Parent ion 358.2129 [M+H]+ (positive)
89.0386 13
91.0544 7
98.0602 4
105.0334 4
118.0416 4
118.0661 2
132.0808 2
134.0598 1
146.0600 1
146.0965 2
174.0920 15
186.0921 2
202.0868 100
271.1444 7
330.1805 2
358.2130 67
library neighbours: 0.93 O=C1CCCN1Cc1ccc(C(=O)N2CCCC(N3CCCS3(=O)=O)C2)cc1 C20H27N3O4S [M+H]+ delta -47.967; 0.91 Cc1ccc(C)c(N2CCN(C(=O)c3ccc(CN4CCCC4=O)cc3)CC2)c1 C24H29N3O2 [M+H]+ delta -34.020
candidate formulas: C11H29FN7O3P (+0.8 ppm), C20H27N3O3 (+1.1 ppm), C15H33FNO5P (-6.8 ppm), C14H32ClN3O5 (+7.2 ppm); 40 CHNOPSFCl formulas within 10 ppm
formula: C20H27N3O3
fragments: 271.1444 C16H19N2O2+; 202.0868 C12H12NO2+; 174.0920 C11H12NO+; 105.0334 C7H5O+; 98.0602 C5H8NO+; 91.0544 C7H7+; 89.0386 C7H5+
neutral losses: C4H9NO (morpholine) to 271.1444
name: 1-({4-[3-(morpholin-4-yl)pyrrolidine-1-carbonyl]phenyl}methyl)pyrrolidin-2-one
smiles: C1CC(=O)N(Cc2ccc(C(=O)N3CCC(N4CCOCC4)C3)cc2)C1
instrument: Bruker timsTOF Pro 2
collision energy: stepped 20/40/60 eV
ccs: 191.8
